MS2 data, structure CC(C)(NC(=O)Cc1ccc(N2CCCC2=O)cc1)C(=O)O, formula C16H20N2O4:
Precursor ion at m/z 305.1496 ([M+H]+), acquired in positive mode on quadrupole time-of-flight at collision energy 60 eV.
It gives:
MZ         I(rel)     Ion
================================
106.066    100        C7H8N+
174.092    57         C11H12NO+
119.073    28         C8H9N+
118.065    23         C8H8N+
91.054     15         C7H7+
144.081    14         C10H10N+
131.086    14         C10H11+
146.097    12         C10H12N+
146.061    6          C9H8NO+
89.039     5          C7H5+
90.047     5          C7H6+
129.070    5          C10H9+
131.073    5          C9H9N+
130.066    4          C9H8N+
202.087    4          C12H12NO2+
77.039     4          C6H5+
69.034     3          C4H5O+
116.063    2          C9H8+
117.058    2          C8H7N+
